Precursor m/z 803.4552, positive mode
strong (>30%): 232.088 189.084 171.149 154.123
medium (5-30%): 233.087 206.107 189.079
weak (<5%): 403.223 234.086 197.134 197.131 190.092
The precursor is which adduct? [2M+H]+
Composition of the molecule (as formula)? C21H28FN5O2
Can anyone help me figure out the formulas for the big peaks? 232.088 C12H11FN3O+; 206.107 C11H13FN3+; 171.149 C9H19N2O+; 154.123 C9H16NO+
Can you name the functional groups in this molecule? lactam, urea, benzene ring, imidazole, aryl fluoride
Please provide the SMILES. Cn1ccnc1C(NC(=O)NCCCN1CCCCCC1=O)c1cccc(F)c1
Which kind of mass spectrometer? Bruker timsTOF Pro 2
Collision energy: 60 eV
Collision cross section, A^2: 275.8
